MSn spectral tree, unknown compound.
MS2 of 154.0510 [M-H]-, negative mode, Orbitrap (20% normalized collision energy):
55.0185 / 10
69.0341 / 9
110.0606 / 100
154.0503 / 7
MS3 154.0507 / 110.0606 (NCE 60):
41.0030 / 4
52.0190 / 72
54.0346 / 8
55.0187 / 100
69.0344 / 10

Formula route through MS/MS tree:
C7H8NO3-, minus CO2 gives C6H8NO-
- What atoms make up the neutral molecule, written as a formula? C7H9NO3
- Predicted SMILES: Cc1nc(CC)oc1C(=O)O
